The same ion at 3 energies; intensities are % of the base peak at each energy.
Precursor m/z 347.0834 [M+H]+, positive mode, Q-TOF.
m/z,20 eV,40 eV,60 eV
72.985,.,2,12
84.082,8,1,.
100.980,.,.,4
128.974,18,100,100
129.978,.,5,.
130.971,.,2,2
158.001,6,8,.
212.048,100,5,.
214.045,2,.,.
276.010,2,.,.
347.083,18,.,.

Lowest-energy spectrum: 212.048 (C10H11ClNO2+) on top. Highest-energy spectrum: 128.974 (C5H2ClO2+) on top.
Fragments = 212.048 C10H11ClNO2+, 128.974 C5H2ClO2+, 72.985 C3H2Cl+
Formula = C14H19ClN2O4S
Smiles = O=C(c1ccc(Cl)o1)N1CCC(S(=O)(=O)N2CCCC2)CC1
